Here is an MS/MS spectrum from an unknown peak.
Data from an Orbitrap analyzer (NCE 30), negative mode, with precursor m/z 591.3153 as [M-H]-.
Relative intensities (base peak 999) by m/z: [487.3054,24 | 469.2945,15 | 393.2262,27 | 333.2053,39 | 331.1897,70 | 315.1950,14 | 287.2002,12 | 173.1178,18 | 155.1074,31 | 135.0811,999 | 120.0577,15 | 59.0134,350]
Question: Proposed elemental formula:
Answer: C32H48O10
Question: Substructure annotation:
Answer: carboxylic acid, ester, ketone, alcohol
Question: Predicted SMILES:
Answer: CC(=O)OC(C)(C)CCC(=O)C(C)(O)C1C(O)CC2(C)C3CC=C(C(C)(C)C(=O)O)C(CC(=O)O)C3(C)C(=O)CC12C
